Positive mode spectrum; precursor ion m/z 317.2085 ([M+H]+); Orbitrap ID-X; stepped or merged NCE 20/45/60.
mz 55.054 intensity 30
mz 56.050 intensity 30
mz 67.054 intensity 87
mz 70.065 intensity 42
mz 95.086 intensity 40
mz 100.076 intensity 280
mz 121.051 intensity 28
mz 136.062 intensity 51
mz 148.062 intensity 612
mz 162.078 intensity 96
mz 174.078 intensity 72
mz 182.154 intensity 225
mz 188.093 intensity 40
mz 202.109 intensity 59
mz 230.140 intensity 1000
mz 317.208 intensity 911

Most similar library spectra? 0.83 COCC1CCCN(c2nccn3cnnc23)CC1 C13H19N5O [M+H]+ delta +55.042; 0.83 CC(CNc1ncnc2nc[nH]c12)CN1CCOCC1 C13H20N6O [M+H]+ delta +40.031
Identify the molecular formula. C16H24N6O
Can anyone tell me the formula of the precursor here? C16H25N6O+
Top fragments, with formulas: 230.140 C12H16N5+; 182.154 C11H20NO+; 162.078 C7H8N5+; 148.062 C6H6N5+; 100.076 C5H10NO+
Losses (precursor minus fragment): C4H9NO (morpholine) to 230.140
Which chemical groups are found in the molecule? tertiary amine; piperidine; morpholine; pyrazole; pyrimidine
What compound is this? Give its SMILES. c1nc(N2CCC(CCN3CCOCC3)CC2)c2cn[nH]c2n1
Identify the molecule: 4-[2-(1-{1H-pyrazolo[3,4-d]pyrimidin-4-yl}piperidin-4-yl)ethyl]morpholine
